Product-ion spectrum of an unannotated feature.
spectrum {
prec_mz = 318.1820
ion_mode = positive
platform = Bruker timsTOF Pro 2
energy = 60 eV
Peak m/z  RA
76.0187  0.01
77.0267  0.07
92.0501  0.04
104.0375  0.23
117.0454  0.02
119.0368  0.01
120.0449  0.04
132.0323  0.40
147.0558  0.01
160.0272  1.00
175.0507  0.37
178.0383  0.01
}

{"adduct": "[M+H]+", "formula": "C17H23N3O3", "smiles": "COc1cccn2ncc(C(=O)NC(C)(C)C3CCCCO3)c12"}
